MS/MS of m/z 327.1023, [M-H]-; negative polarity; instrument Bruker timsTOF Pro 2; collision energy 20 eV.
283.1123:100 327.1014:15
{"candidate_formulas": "C14H20N2O5S (+0.9 ppm), C17H16F4O2 (+2.8 ppm), C16H22Cl2N2O (-4.1 ppm); 68 CHNOPSFCl formulas within 10 ppm", "formula": "C14H20N2O5S", "smiles": "CCC(NS(=O)(=O)c1ccc(C(=O)O)nc1)C1CCCCO1"}
